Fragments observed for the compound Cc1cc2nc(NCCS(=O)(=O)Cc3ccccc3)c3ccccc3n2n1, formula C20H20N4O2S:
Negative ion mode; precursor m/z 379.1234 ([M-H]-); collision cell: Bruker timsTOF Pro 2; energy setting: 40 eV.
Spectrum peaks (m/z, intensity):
63.9635 999 O2S-
77.9787 135 CH2O2S-
105.0717 129
117.0455 29
154.0089 77
155.0153 94
169.0331 47 C8H9O2S-
169.0381 25
197.0835 653 C11H9N4-
